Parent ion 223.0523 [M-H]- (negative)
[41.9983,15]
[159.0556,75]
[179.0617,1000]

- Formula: C10H9FN2O3
- Which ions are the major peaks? 179.0617 C9H8FN2O-
- Functional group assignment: carboxylic acid, urea, benzene ring, aryl fluoride
- Any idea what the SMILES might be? O=C(O)c1cc(N2CCNC2=O)ccc1F
- MS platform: Orbitrap ID-X
- Collision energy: NCE 20
